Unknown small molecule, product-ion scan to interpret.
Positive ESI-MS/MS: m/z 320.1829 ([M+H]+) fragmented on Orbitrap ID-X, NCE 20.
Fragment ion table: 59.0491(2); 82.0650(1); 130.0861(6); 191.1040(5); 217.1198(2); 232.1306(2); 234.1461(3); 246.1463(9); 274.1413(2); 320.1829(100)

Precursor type [M+H]+; M(neutral) = 320.1829 - 1.0073 = 319.1756 Da.
Considering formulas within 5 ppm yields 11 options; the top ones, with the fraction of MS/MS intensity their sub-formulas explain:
C14H21N7O2 -0.2 ppm, 100%
C16H24F3NO2 -0.9 ppm, 100%
C13H25N3O6 +4.0 ppm, 79%
Tied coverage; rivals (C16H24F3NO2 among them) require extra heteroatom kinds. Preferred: C14H21N7O2, -0.2 ppm, RDBE 8.
Here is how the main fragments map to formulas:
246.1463 C11H16N7+, loss of C3H6O2 (methyl acetate or propionic acid)
191.1040 C8H11N6+, loss of C6H11NO2
130.0861 C6H12NO2+, loss of C8H10N6
ID: CCOCC(=O)N1CCN(c2ncnc3c2nnn3CC)CC1  FORMULA: C14H21N7O2
